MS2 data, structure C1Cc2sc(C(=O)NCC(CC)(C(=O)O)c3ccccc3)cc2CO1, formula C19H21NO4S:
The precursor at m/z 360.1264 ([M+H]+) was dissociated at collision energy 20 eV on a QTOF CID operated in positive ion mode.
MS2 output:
| m/z | rel. int. | ion |
|---|---|---|
| 167.0168 | 588 | C8H7O2S+ |
| 176.1078 | 25 | C11H14NO+ |
| 196.0422 | 44 | C9H10NO2S+ |
| 314.1209 | 999 | C18H20NO2S+ |
| 342.1158 | 398 | C19H20NO3S+ |
| 360.1274 | 42 | C19H22NO4S+ |
CCS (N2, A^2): 183.8
